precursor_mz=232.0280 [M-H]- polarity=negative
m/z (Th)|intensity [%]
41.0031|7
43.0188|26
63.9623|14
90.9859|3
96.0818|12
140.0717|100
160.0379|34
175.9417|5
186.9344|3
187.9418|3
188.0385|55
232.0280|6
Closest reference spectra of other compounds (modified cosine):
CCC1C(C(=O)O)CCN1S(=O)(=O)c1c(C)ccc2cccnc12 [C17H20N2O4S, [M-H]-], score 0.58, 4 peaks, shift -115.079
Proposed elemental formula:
C8H11NO5S
Precursor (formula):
C8H10NO5S-
What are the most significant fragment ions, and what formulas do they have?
188.0385 C7H10NO3S-; 140.0717 C7H10NO2-; 96.0818 C6H10N-; 63.9623 O2S-; 43.0188 C2H3O-; 41.0031 C2HO-
Which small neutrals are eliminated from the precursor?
CO2 (carbon dioxide) to 188.0385
What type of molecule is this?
Carboxylic acids and derivatives / Amino acids, peptides, and analogues
SMILES:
CC1(C)C(C(=O)O)N2C(=O)CC2S1(=O)=O
Q: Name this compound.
Sulbactam
Which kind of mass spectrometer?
Orbitrap ID-X
CE:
NCE 20
